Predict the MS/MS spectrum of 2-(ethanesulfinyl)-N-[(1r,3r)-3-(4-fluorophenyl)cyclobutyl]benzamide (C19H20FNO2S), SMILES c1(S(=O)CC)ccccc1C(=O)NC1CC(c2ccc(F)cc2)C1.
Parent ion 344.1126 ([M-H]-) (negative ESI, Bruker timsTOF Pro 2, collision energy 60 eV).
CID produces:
96.004:59 106.996:29 108.004:35 109.012:26 119.049:43 120.999:43 123.999:55 134.006:22 144.046:36 146.060:32 148.023:100 148.994:74 149.007:19 150.001:56 175.009:33 176.017:61
CCS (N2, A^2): 186.2
